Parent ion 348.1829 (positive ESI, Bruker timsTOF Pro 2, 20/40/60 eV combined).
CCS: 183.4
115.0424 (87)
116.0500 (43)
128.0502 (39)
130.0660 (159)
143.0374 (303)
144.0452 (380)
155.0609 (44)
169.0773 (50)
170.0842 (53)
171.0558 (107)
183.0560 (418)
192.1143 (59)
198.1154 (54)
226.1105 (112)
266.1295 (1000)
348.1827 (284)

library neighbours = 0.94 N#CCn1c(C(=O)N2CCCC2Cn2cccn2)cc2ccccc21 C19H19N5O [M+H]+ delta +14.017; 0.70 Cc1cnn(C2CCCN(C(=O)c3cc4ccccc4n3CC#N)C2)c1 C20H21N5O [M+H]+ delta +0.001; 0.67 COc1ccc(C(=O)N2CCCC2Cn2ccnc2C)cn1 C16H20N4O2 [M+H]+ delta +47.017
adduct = [M+H]+
neutral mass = 347.1746
formula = C20H21N5O
smiles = Cc1cnn(CC2CCCN2C(=O)c2cc3ccccc3n2CC#N)c1
